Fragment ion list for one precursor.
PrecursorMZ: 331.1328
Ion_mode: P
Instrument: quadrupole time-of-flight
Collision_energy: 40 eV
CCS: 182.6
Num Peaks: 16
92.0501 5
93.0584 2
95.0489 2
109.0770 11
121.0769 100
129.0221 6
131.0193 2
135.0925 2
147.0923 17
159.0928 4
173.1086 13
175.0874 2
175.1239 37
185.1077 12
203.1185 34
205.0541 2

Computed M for [M+H]+: 331.1328 - 1.0073 = 330.1255
Of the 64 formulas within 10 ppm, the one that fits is C17H19ClN4O (+2.4 ppm, RDBE 10).
Here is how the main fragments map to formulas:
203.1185 C12H15N2O+, loss of C5H5ClN2
185.1077 C12H13N2+, loss of C5H7ClN2O
147.0923 C9H11N2+, loss of C8H9ClN2O
129.0221 C5H6ClN2+, loss of C12H14N2O
121.0769 C7H9N2+, loss of C10H11ClN2O
109.0770 C6H9N2+, loss of C11H11ClN2O
92.0501 C6H6N+, loss of C11H14ClN3O
Possible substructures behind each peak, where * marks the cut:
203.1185 *C(=O)C1CCN(c2cc(C)ccn2)CC1
129.0221 *Nc1ccc(Cl)cn1
109.0770 *N(*)c1cc(C)ccn1
92.0501 *c1cc(C)ccn1
Output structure Cc1ccnc(N2CCC(C(=O)Nc3ccc(Cl)cn3)CC2)c1, formula C17H19ClN4O.
